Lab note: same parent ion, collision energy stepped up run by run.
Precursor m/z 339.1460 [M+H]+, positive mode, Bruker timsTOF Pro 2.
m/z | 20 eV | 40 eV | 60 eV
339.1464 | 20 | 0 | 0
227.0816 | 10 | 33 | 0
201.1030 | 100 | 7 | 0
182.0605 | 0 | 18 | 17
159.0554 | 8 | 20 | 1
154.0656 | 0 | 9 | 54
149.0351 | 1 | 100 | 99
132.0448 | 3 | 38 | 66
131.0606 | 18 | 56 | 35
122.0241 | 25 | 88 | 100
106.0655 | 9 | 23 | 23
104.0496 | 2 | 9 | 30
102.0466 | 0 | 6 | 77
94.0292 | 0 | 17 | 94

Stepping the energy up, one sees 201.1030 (C12H13N2O+) lose its lead to 122.0241 (C6H4NO2+).
FRAGMENTS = 227.0816 C13H11N2O2+; 201.1030 C12H13N2O+; 182.0605 C12H8NO+; 159.0554 C9H7N2O+; 149.0351 C7H5N2O2+; 132.0448 C8H6NO+; 131.0606 C8H7N2+; 122.0241 C6H4NO2+
FORMULA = C18H18N4O3
SMILES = CCCc1nc(C(NC(=O)c2ccc(O)nc2)c2ccccc2)no1
